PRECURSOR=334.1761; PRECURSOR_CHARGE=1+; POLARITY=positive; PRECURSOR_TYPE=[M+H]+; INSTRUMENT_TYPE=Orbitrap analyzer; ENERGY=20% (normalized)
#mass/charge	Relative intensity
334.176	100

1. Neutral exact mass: 333.1689
2. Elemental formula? C17H23N3O4
